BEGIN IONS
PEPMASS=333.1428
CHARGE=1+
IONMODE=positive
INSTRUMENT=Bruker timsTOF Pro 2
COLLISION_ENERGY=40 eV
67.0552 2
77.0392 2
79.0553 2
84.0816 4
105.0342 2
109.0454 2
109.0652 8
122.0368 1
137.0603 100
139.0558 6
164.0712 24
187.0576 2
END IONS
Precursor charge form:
[M+H]+
Formula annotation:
C15H19F3N2O3
Calculate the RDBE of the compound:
6
Structural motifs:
methoxy, urea, benzene ring
Molecular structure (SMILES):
COc1ccc(OC(F)F)c(CNC(=O)NC2CCCC2F)c1
